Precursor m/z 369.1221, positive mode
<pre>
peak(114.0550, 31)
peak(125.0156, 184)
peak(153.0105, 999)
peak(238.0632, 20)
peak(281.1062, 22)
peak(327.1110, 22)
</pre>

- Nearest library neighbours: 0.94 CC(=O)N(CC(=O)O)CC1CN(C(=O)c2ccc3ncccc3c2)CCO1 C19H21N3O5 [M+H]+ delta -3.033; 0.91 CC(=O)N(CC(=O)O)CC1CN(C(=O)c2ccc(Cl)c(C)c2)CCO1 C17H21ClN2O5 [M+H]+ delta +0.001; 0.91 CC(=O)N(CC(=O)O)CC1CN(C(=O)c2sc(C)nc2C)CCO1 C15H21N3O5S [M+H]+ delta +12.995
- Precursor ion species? [M+H]+
- Formula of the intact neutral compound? C17H21ClN2O5
- Structure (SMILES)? CC(=O)N(CC(=O)O)CC1CN(C(=O)c2cccc(Cl)c2C)CCO1
- Which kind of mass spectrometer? Bruker timsTOF Pro 2
- Which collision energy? 40 eV
- CCS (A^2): 182.2
